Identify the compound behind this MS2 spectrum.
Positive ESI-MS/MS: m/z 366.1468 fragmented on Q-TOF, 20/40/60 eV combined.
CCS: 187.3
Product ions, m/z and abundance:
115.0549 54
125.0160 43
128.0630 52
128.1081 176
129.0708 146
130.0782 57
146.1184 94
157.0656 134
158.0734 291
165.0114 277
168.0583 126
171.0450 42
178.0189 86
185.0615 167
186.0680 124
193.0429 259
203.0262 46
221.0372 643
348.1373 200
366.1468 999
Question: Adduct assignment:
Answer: [M+H]+
Question: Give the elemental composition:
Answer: C19H24ClNO4
Question: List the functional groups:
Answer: amide; alcohol; benzene ring; aryl chloride
Question: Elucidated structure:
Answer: O=C(NCC1(CCO)CCOC1)C1CC12CCOc1ccc(Cl)cc12
